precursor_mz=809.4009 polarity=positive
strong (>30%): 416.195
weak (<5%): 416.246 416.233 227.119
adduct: [2M+Na]+
formula: C23H27N3O3
smiles: NC(=O)C1(c2ccccc2)CCN(C(=O)NCC2CCOc3ccccc32)CC1
instrument: Bruker timsTOF Pro 2
collision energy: 40 eV
ccs: 275.1
